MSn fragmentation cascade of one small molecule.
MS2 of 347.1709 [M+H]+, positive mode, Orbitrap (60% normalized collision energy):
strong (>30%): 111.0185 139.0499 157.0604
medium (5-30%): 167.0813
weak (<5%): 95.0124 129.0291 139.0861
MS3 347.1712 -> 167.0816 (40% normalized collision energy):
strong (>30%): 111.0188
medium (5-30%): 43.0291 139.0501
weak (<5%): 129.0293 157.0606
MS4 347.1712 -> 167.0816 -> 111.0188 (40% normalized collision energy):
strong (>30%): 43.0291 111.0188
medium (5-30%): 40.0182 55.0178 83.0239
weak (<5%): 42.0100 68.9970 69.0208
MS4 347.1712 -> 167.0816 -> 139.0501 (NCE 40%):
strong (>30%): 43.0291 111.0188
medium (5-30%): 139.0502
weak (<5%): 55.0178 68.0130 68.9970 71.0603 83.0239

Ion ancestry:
C17H23N4O4+ -(C9H12N2O2)-> C8H11N2O2+ -(C4H8)-> C4H3N2O2+
C17H23N4O4+ -(C9H12N2O2)-> C8H11N2O2+ -(C2H4)-> C6H7N2O2+
1. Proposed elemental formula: C17H22N4O4
2. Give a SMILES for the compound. CCOc1nn(CC)cc1C(=O)N1CCN(C(=O)c2ccco2)CC1
